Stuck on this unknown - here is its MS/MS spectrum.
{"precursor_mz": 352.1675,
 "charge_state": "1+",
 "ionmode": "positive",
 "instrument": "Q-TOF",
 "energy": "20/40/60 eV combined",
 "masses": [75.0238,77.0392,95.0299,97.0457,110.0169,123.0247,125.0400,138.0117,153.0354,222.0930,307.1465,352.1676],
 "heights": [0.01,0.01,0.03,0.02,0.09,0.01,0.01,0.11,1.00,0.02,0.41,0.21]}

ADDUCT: [M+H]+
FORMULA: C17H22FN3O4
GROUPS: amide; methoxy; tertiary amine; benzene ring; piperazine; aryl fluoride
SMILES: COc1cccc(F)c1C(=O)N1CCN(C2(C(N)=O)CCOC2)CC1
NAME: 3-[4-(2-fluoro-6-methoxybenzoyl)piperazin-1-yl]oxolane-3-carboxamide
